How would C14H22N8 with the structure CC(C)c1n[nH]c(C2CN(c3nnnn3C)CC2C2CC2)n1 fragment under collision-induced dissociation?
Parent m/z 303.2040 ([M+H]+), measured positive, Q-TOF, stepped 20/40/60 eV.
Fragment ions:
#mz|RA
192.150|100
217.145|91
275.198|73
219.161|66
303.204|53
176.116|51
138.103|45
112.088|41
190.132|30
162.101|29
150.103|23
188.119|23
125.096|18
231.161|18
189.117|18
106.066|17
108.082|17
80.050|15
CCS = 170.4
